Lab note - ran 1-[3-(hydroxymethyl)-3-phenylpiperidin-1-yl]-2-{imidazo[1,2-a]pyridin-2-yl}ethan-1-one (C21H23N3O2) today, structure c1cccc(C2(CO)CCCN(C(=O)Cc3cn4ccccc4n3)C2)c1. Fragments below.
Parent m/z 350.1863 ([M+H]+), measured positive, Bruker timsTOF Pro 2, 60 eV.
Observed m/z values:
{78.0339, 7} (C5H4N+);
{82.0652, 3} (C5H8N+);
{91.0543, 17} (C7H7+);
{105.0450, 30};
{129.0702, 3} (C10H9+);
{131.0609, 100} (C8H7N2+);
{159.0562, 7} (C9H7N2O+)
CCS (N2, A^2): 186.3
